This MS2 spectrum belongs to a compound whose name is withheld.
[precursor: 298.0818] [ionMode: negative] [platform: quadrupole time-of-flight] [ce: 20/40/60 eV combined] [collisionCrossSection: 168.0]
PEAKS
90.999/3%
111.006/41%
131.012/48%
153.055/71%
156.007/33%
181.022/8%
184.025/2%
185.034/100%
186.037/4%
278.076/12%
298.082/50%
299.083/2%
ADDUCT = [M-H]-
FORMULA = C13H12F3N3O2
NAME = 5-(oxolan-2-yl)-N-[(3,4,5-trifluorophenyl)methyl]-1,3,4-oxadiazol-2-amine
SMILES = Fc1cc(CNc2nnc(C3CCCO3)o2)cc(F)c1F
